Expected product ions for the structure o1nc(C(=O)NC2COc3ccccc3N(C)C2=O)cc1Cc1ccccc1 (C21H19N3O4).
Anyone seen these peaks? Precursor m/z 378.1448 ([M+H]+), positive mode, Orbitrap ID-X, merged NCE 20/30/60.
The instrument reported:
major (above 30% of base peak) at m/z 91.0540 [C7H7+] 124.0756 [C7H10NO+] 148.0756 [C9H10NO+] 255.0767 [C14H11N2O3+].
moderate (5-30%) at m/z 109.0520 [C6H7NO+] 120.0442 [C7H6NO+] 129.0697 130.0650 [C9H8N+] 134.0599 [C8H8NO+] 156.0808 199.0867 [C12H11N2O+] 204.0657 [C11H10NO3+] 378.1450 [C21H20N3O4+].
minor (below 5%) at m/z 107.0489 [C7H7O+] 120.0805 [C8H10N+] 176.0708 [C10H10NO2+].
